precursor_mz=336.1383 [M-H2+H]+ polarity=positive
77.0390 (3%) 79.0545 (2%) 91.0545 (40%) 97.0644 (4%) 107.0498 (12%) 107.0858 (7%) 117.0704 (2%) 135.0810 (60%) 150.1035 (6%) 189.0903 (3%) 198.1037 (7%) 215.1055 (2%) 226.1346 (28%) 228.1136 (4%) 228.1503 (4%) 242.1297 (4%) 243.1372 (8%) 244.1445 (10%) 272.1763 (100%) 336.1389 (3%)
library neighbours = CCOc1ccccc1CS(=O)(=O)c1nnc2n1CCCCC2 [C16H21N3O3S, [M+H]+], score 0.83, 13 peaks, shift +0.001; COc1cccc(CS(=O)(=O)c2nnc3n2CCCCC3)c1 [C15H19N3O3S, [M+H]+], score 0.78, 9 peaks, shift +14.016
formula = C16H23N3O3S
diagnostic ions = 77.0390 = phenyl
smiles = CNc1ccccc1C(=O)N1CCCC(N2CCCS2(=O)=O)C1
instrument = Bruker timsTOF Pro 2
collision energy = 20/40/60 eV combined
ccs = 172.2
